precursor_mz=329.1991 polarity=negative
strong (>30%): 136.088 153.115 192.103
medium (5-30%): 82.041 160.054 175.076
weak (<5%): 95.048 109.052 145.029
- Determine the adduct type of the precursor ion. [M-H]-
- Neutral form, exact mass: 330.2056
- Chemical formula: C18H26N4O2
- Can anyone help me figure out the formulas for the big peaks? 192.103 C11H14NO2-, 175.076 C11H11O2-, 153.115 C7H13N4-, 136.088 C7H10N3-, 82.041 C3H4N3-
- Structure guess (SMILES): COc1cccc(C(C)CC(=O)NC(c2nnc(C)[nH]2)C(C)C)c1
- Instrument: Bruker timsTOF Pro 2
- CE: 40 eV
- CCS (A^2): 181.7
